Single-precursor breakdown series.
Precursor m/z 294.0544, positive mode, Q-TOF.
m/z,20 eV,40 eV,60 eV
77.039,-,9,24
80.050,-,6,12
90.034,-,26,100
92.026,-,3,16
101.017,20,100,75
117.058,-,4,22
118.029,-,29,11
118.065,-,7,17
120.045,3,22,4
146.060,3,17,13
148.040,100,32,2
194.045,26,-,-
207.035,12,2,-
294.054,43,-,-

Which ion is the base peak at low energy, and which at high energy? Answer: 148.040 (C8H6NO2+) and 90.034 (C6H4N+), respectively.
{"adduct": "[M+H]+", "fragments": "194.045 C9H8NO4+, 148.040 C8H6NO2+, 120.045 C7H6NO+, 118.029 C7H4NO+, 101.017 C3H5N2S+, 90.034 C6H4N+, 80.050 C5H6N+, 77.039 C6H5+", "formula": "C12H11N3O4S", "name": "2-[3-(4-methyl-1,2,3-thiadiazole-5-amido)phenoxy]acetic acid", "smiles": "Cc1nnsc1C(=O)Nc1cccc(OCC(=O)O)c1"}
